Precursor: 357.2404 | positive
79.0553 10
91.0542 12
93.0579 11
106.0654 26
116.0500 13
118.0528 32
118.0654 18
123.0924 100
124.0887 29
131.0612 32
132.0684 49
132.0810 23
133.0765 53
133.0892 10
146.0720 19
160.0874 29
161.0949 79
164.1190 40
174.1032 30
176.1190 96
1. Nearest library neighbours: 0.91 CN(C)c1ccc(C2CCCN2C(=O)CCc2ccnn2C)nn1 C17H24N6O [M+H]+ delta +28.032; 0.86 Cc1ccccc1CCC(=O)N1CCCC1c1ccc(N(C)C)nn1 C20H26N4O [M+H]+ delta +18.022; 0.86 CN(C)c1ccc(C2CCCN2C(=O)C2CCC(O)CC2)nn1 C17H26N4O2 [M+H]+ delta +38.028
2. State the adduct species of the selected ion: [M+H]+
3. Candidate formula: C19H28N6O
4. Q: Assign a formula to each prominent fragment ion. 176.1190 C10H14N3+; 174.1032 C10H12N3+; 164.1190 C9H14N3+; 133.0765 C8H9N2+; 132.0684 C8H8N2+; 131.0612 C8H7N2+; 123.0924 C7H11N2+; 118.0528 C7H6N2+
5. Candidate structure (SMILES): Cc1nn(C)c(C)c1CCC(=O)N1CCCC1c1ccc(N(C)C)nn1
6. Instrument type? Bruker timsTOF Pro 2
7. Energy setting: 60 eV
8. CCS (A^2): 177.8
